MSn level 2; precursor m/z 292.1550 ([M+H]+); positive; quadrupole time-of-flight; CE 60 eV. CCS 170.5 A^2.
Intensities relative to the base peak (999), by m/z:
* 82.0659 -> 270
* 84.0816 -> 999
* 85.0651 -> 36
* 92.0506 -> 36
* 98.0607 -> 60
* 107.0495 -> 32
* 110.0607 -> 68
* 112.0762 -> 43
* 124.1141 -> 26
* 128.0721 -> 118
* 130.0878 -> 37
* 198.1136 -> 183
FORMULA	C16H21NO4
SMILES	CC1(C(=O)O)CCN(C(=O)CCCOc2ccccc2)C1
